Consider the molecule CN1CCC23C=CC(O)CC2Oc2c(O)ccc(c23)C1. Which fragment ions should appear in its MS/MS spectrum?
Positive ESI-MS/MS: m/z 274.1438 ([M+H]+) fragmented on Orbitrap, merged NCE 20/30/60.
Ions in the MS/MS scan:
M/Z:
274.1440 199.0751 184.0515 217.0859 225.0909 58.0648 55.0176 256.1331 171.0800
I(rel):
100.0 46.1 34.5 29.8 18.5 16.0 13.8 12.0 8.7
label:
[C16H20NO3+] [C13H11O2+] [C12H8O2+] [C13H13O3+] [C15H13O2+] [C3H8N+] [C3H3O+] [C16H18NO2+] [C12H11O+]
